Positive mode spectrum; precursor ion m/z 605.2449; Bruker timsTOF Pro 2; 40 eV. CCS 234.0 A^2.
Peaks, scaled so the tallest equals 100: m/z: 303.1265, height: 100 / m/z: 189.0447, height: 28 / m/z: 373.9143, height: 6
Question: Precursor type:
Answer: [2M+H]+
Question: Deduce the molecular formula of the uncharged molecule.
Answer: C15H15FN4O2
Question: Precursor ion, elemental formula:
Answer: C30H31F2N8O4+
Question: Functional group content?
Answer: amide, benzene ring, pyrazole, aryl fluoride
Question: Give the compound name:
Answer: 1-[1-(2-fluorophenyl)-1H-pyrazole-4-carbonyl]-3-methylazetidine-3-carboxamide
Question: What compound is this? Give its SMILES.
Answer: CC1(C(N)=O)CN(C(=O)c2cnn(-c3ccccc3F)c2)C1
